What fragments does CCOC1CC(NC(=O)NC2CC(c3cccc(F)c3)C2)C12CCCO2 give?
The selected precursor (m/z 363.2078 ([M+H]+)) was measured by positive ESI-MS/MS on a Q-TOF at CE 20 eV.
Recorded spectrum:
mz,intensity,formula
363.2091,13,C20H28FN2O3+
172.1341,100,C9H18NO2+
166.1037,7,C10H13FN+
155.1075,33,C9H15O2+
149.0768,6,C10H10F+
126.0921,61,C7H12NO+
111.0814,3,C7H11O+
109.0660,33,
108.0817,10,
82.0665,8,C5H8N+
81.0709,4,C6H9+
80.0505,5,
Ion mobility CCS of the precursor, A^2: 195.8
